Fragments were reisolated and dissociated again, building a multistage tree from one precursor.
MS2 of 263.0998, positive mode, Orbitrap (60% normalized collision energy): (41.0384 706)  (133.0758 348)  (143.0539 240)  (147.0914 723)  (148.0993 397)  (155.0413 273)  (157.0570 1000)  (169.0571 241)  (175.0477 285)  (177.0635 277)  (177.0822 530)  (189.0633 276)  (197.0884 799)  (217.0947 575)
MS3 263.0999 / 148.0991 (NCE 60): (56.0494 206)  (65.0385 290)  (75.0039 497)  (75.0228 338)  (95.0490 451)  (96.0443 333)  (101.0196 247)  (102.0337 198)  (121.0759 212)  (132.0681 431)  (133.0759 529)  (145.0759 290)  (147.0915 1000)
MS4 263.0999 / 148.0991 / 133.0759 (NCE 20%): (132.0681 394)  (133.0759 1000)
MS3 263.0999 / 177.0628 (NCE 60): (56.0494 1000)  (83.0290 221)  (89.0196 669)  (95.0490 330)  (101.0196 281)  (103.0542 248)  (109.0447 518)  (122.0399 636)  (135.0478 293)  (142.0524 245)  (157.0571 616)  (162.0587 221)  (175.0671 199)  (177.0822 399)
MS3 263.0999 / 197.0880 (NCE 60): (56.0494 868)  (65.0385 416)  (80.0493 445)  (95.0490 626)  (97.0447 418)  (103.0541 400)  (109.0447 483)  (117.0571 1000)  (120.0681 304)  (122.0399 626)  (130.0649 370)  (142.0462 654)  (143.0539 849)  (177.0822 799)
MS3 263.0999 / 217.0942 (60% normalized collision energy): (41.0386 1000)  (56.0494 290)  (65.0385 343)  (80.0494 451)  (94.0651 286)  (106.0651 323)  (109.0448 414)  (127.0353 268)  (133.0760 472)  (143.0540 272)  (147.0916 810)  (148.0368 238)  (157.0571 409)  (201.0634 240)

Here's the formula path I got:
C11H14F3N2O2+, minus C2H2F3O2 gives C9H12N2+, minus CH3 gives C8H9N2+
C11H14F3N2O2+, minus C4H6O2 gives C7H8F3N2+
C11H14F3N2O2+, minus CH3FO2 gives C10H11F2N2+
C11H14F3N2O2+, minus CH2O2 gives C10H12F3N2+
ADDUCT	[M+H]+
FORMULA	C11H13F3N2O2
SMILES	CCC(C(=O)O)n1nc(C(F)(F)F)c2c1CCC2
